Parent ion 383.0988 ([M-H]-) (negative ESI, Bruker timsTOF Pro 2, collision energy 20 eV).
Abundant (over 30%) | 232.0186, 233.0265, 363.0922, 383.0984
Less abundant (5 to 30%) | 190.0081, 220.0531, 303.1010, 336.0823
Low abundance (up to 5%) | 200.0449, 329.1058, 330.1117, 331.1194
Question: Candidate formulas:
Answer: C19H17FN4O2S (+1.2 ppm), C12H23F3O8S (-1.3 ppm), C10H20F4N4O5S (-7.8 ppm); 163 CHNOPSFCl formulas within 10 ppm
Question: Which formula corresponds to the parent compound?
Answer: C19H17FN4O2S
Question: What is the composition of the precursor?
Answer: C19H16FN4O2S-
Question: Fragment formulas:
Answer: 363.0922 C19H15N4O2S-, 336.0823 C18H14N3O2S-
Question: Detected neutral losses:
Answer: FH (hydrogen fluoride) to 363.0922
Question: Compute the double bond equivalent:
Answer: 13
Question: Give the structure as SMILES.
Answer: CC(=O)Nc1ccc(F)c(C(=O)Nc2nnc(-c3ccc(C)cc3C)s2)c1
